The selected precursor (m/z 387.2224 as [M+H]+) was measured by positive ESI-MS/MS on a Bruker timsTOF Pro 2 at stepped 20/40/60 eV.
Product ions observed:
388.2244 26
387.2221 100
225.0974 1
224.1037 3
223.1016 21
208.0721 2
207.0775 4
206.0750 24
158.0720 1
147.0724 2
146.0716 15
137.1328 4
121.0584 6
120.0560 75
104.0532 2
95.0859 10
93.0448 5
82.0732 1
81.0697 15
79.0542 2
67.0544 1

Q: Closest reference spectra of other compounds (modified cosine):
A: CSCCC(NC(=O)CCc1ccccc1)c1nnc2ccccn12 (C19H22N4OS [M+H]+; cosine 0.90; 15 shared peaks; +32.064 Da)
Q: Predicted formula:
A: C21H30N4OS
Q: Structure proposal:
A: CSCCC(NC(=O)C1CCC2CCCCC2C1)c1nnc2ccccn12
